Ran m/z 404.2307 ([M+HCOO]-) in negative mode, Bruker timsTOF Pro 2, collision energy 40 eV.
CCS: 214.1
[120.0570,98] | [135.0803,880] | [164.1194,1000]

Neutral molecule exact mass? 359.2321
Determine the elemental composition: C19H29N5O2
Assign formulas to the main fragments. 164.1194 C9H14N3-; 135.0803 C9H11O-; 120.0570 C6H6N3-
Structural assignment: CCN(CC)c1ccc(NC(=O)NC2CCN(C(=O)C3CC3)CC2)cn1
